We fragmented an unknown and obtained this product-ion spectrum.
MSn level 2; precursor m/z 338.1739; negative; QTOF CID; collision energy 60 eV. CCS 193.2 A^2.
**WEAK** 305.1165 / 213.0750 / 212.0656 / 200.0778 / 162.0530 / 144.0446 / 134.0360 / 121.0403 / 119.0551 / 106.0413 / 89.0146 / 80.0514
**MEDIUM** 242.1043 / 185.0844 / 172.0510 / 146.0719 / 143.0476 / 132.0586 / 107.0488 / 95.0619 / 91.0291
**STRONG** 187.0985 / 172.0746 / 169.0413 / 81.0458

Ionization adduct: [M-H]-
What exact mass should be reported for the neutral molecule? 339.1808
Give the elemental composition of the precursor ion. C17H20N7O-
Peak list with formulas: 187.0985 C10H11N4-; 146.0719 C8H8N3-; 95.0619 C5H7N2-; 91.0291 C5H3N2-; 81.0458 C4H5N2-
Calculated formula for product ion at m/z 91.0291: C5H3N2-
How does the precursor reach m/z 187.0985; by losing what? C7H9N3O
Based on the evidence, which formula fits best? C17H21N7O
From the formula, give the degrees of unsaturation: 11
Functional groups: urea, pyridine, pyrazole
Common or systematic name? 1-[6-(3,5-dimethyl-1H-pyrazol-1-yl)pyridin-3-yl]-3-methyl-3-[(1-methyl-1H-pyrazol-4-yl)methyl]urea
Report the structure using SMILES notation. Cc1cc(C)n(-c2ccc(NC(=O)N(C)Cc3cnn(C)c3)cn2)n1
